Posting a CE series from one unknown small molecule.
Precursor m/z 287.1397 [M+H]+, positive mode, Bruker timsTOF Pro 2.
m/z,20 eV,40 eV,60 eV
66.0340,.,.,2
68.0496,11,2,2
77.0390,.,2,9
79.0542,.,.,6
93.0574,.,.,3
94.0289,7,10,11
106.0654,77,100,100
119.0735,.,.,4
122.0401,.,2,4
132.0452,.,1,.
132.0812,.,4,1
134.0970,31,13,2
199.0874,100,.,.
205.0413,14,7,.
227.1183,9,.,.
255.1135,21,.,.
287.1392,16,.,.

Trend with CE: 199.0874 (C12H11N2O+) dominant early, 106.0654 (C7H8N+) dominant late.
1. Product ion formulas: 255.1135 C15H15N2O2+; 199.0874 C12H11N2O+; 134.0970 C9H12N+; 106.0654 C7H8N+; 94.0289 C5H4NO+; 68.0496 C4H6N+
2. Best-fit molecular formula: C16H18N2O3
3. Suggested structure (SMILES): c1(C(=O)Nc2ccc(CC(C)C(=O)OC)cc2)ccc[nH]1
4. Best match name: methyl 2-methyl-3-[4-(1H-pyrrole-2-amido)phenyl]propanoate
